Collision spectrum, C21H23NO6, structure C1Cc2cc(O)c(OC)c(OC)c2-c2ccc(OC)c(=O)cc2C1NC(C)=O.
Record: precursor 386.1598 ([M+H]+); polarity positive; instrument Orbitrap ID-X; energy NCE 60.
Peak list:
- INTENSE (above 30% of base peak): 207.0808 209.0601 [C14H9O2+] 210.0680 [C14H10O2+] 223.0758 [C15H11O2+] 224.0836 [C15H12O2+] 235.0759 [C16H11O2+] 237.0549 [C15H9O3+] 251.0704 [C16H11O3+] 252.0783 [C16H12O3+] 253.0859 [C16H13O3+] 256.0733 [C15H12O4+] 267.1016 [C17H15O3+] 269.0813 [C16H13O4+] 281.0811 [C17H13O4+] 286.1084 [C16H16NO4+] 297.0768 [C17H13O5+]
